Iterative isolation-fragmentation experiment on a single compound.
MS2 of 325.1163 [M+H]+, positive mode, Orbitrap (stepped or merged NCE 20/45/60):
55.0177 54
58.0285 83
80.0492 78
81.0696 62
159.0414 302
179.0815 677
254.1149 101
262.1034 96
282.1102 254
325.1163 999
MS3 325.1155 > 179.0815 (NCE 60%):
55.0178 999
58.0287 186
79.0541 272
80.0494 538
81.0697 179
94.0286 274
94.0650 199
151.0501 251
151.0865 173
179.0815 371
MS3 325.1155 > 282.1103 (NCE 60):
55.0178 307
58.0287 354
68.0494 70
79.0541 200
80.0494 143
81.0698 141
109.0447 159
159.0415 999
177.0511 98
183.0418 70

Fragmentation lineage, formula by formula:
C16H16F3N2O2+ -(C7H5F3)-> C9H11N2O2+
C16H16F3N2O2+ -(CHNO)-> C15H15F3NO+
Anyone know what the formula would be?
C16H15F3N2O2
Q: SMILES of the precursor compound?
c1ccc(C(F)(F)F)cc1C1NC(=O)N(C)C2=C1C(=O)CCC2
Proper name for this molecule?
1-methyl-4-[3-(trifluoromethyl)phenyl]-4,6,7,8-tetrahydroquinazoline-2,5(1H,3H)-dione
